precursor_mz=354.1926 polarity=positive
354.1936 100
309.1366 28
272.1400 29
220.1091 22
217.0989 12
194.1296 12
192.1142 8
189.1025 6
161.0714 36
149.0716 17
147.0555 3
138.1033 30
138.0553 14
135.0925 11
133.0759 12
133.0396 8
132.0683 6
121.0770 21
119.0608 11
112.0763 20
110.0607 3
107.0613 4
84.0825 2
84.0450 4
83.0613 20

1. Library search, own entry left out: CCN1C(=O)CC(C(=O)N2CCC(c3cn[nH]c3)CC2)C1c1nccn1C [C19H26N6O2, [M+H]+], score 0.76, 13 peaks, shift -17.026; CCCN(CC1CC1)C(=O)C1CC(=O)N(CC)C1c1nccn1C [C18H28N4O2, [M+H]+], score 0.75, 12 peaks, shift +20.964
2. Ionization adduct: [M+H]+
3. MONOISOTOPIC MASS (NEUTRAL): 353.1852
4. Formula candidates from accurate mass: C19H23N5O2 (+0.4 ppm), C15H28FNO7 (+1.0 ppm), C16H24FN5O3 (-2.8 ppm), C14H23F4N5O (+4.1 ppm), C16H27N5O2S (-9.1 ppm); 33 CHNOPSFCl formulas within 10 ppm
5. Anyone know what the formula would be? C19H23N5O2
6. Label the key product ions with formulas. 309.1366 C17H17N4O2+; 272.1400 C15H18N3O2+; 220.1091 C11H14N3O2+; 161.0714 C9H9N2O+; 138.1033 C7H12N3+; 121.0770 C7H9N2+; 112.0763 C6H10NO+; 83.0613 C4H7N2+
7. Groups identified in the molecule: amide, lactam, pyridine, imidazole
8. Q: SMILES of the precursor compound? CCN1C(=O)CC(C(=O)Nc2cccnc2C2CC2)C1c1nccn1C
9. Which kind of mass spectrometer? Bruker timsTOF Pro 2
10. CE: stepped 20/40/60 eV
11. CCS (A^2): 191.3
